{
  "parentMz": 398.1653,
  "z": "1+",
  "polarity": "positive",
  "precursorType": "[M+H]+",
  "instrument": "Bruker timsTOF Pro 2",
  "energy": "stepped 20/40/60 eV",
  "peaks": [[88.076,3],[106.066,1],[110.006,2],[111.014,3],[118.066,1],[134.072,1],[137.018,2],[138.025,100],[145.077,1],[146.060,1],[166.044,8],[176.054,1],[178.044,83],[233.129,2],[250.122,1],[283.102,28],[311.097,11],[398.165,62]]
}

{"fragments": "311.097 C16H15N4OS+; 283.102 C15H15N4S+; 178.044 C8H8N3S+; 166.044 C7H8N3S+", "formula": "C20H23N5O2S", "rdbe": "12", "groups": "amide, aniline nitrogen, benzene ring, morpholine, pyrazole, thiazole", "smiles": "c1sc(CNc2ccc(CC(=O)N3CCOCC3)cc2)nc1-c1cnn(C)c1"}
